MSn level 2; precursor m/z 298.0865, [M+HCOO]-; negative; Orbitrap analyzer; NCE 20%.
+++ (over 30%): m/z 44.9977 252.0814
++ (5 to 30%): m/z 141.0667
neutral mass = 253.0885
candidate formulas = C11H15N3O2S (-0.8 ppm), C6H16ClN7S (+2.6 ppm), C11H12F5N (-2.7 ppm); 8 CHNOPSFCl formulas within 5 ppm
formula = C11H15N3O2S
precursor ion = C12H16N3O4S-
fragments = 252.0814 C11H14N3O2S-, 141.0667 C6H9N2O2-
groups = amide; lactam; thiazole
smiles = Cc1ncsc1CNC(=O)C1CCNC(=O)C1
